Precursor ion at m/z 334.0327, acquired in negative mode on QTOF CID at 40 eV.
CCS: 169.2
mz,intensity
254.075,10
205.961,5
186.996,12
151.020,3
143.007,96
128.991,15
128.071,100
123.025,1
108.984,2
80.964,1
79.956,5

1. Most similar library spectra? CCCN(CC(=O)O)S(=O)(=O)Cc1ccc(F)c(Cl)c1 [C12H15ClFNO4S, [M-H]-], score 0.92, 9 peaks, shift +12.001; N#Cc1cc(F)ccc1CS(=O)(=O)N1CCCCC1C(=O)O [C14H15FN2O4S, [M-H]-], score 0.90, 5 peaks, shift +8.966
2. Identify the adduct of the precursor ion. [M-H]-
3. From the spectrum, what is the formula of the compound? C13H15ClFNO4S
4. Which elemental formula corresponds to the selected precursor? C13H14ClFNO4S-
5. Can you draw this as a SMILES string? O=C(O)C1CCCCN1S(=O)(=O)Cc1ccc(Cl)c(F)c1
